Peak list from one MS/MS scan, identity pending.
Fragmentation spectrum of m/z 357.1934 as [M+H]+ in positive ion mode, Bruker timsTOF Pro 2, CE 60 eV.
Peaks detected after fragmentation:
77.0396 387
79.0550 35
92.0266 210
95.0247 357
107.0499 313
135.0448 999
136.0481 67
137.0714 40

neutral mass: 356.1848
precursor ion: C19H25N4O3+
fragments: 137.0714 C7H9N2O+, 135.0448 C8H7O2+, 107.0499 C7H7O+, 95.0247 C4H3N2O+, 77.0396 C6H5+
diagnostic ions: 135.0448 = methylenedioxybenzyl or methoxybenzoyl, 77.0396 = phenyl
formula: C19H24N4O3
rdbe: 10
groups: amide, methoxy, benzene ring, piperazine, imidazole
smiles: c1(C(=O)N2CCN(C(=O)c3ccc(OC)cc3)CC2)cn(C(C)C)cn1
